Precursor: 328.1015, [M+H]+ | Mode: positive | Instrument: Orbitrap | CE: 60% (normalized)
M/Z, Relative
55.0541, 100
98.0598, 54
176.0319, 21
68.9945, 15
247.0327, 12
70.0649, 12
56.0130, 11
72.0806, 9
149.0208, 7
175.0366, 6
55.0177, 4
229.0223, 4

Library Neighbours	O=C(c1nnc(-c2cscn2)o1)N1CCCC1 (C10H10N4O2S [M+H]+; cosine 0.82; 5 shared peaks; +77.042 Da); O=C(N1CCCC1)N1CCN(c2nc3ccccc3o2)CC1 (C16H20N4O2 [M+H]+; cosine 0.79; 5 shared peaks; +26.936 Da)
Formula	C13H12F3N5O2
Fragments	98.0598 C5H8NO+; 72.0806 C4H10N+; 70.0649 C4H8N+; 68.9945 CF3+; 56.0130 C2H2NO+; 55.0541 C4H7+; 55.0177 C3H3O+
Smiles	O=C(c1nnn(-c2ccc(OC(F)(F)F)cc2)n1)N1CCCC1
